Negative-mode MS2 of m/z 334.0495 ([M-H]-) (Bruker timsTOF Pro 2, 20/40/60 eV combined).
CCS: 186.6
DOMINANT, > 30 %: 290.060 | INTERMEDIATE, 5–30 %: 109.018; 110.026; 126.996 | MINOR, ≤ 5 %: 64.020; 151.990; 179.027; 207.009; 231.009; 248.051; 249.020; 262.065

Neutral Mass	335.0561
Precursor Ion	C16H13ClNO5-
Fragments	290.060 C15H13ClNO3-, 262.065 C14H13ClNO2-, 126.996 C6H4ClO-, 110.026 C5H4NO2-, 109.018 C5H3NO2-
Neutral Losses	CO2 (carbon dioxide) to 290.060
Formula	C16H14ClNO5
Rdbe	10
Groups	carboxylic acid, amide, benzene ring, furan, aryl chloride
Smiles	o1c(C(=O)O)ccc1C(=O)NC1CCCOc2cc(Cl)ccc21
